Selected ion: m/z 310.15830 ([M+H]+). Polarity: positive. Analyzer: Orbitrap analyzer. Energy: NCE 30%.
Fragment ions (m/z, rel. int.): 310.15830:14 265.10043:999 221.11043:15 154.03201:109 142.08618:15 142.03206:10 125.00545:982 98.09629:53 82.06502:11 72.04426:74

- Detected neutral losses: C2H7N (dimethylamine or ethylamine) to 265.10043
- Write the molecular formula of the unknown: C15H23N3O2S
- Compute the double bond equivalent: 6
- Can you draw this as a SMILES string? O=C(N(C)C)N1CCC(CNC(=O)c2cc(C)cs2)CC1
